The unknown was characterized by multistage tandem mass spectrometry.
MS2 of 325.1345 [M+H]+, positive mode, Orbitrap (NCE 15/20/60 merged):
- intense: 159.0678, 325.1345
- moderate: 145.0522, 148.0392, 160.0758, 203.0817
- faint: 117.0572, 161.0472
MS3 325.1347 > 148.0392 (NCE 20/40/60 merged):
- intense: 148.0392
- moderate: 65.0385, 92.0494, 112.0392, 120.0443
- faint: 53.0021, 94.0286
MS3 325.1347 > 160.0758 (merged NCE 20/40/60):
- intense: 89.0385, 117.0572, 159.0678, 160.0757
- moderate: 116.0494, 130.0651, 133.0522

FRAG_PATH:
C19H18FN2O2+ -(C9H8FNO)-> C10H10NO+
Which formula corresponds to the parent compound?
C19H17FN2O2
Compound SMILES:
COc1ccc2nccc(C(=O)NCCc3ccc(F)cc3)c2c1
Compound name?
N-[2-(4-fluorophenyl)ethyl]-6-methoxyquinoline-4-carboxamide
